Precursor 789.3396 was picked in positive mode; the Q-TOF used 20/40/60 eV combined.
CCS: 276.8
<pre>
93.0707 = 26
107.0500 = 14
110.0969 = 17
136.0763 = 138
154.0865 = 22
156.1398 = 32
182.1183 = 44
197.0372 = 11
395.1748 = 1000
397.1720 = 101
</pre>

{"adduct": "[2M+H]+", "formula": "C20H27ClN2O4", "rdbe": "8", "name": "N-[2-(8-chloro-2,3-dihydro-1,4-benzodioxin-6-yl)ethyl]-2-ethoxy-6-azaspiro[3.4]octane-6-carboxamide", "smiles": "CCOC1CC2(CCN(C(=O)NCCc3cc(Cl)c4c(c3)OCCO4)C2)C1"}
